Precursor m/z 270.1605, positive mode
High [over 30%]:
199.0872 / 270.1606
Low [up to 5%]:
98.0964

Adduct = [M+H]+
Candidate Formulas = C8H21ClFN7 (+0.5 ppm), C16H19N3O (+1.5 ppm), C15H24ClNO (-5.3 ppm), C11H19F4N3 (+6.4 ppm); 12 CHNOPSFCl formulas within 10 ppm
Formula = C16H19N3O
Precursor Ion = C16H20N3O+
Neutral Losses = C4H9N (pyrrolidine) to 199.0872
Smiles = O=C(NCCN1CCCC1)c1ccc2ccccc2n1
Instrument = Bruker timsTOF Pro 2
Collision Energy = 20 eV
Ccs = 166.5
